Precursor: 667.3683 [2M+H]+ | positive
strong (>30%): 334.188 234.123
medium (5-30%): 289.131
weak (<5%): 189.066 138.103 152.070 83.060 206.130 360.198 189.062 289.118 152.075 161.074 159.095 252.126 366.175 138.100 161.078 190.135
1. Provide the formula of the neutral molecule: C16H23N5O3
2. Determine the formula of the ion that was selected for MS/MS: C32H47N10O6+
3. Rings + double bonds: 8
4. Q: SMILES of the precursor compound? CCN1C(=O)CCC(C(=O)N2CCNC(=O)C2)C1c1nccn1C
5. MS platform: Bruker timsTOF Pro 2
6. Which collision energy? 20/40/60 eV combined
7. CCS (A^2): 242.6
